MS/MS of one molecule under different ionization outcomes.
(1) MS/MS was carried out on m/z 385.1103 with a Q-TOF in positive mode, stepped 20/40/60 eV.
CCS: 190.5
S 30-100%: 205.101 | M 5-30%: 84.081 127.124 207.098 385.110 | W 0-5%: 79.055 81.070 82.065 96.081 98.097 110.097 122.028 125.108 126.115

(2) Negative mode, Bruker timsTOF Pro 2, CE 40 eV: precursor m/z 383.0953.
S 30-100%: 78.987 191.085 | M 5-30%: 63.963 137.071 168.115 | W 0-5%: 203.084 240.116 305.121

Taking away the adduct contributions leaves 384.1030 from 385.1103 as [M+H]+, 384.1026 from 383.0953 as [M-H]-.
Q: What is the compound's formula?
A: C16H21ClN4O3S
Q: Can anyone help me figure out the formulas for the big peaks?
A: from the [M-H]- precursor, 191.085 C7H15N2O2S-; 168.115 C8H14N3O-; 137.071 C7H9N2O-; 78.987 CH3O2S-; 63.963 O2S-
Q: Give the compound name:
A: N-[(1-{[3-(3-chlorophenyl)-1,2,4-oxadiazol-5-yl]methyl}piperidin-2-yl)methyl]methanesulfonamide
Q: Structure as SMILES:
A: c1ccc(-c2noc(CN3CCCCC3CNS(C)(=O)=O)n2)cc1Cl
